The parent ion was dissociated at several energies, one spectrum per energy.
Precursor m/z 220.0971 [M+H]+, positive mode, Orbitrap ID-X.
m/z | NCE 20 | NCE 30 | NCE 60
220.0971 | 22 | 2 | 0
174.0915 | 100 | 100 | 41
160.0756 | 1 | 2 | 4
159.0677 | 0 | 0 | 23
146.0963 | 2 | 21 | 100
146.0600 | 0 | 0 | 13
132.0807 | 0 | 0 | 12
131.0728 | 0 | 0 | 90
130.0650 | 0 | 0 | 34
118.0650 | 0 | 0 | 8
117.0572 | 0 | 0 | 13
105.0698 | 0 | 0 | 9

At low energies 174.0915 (C11H12NO+) dominates the spectrum; 146.0963 (C10H12N+) does so at high energies.
{"fragments": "174.0915 C11H12NO+, 159.0677 C10H9NO+, 146.0963 C10H12N+, 146.0600 C9H8NO+, 132.0807 C9H10N+, 131.0728 C9H9N+, 130.0650 C9H8N+, 117.0572 C8H7N+", "formula": "C12H13NO3", "smiles": "CN1C(=O)CC(C)(C(=O)O)c2ccccc21"}
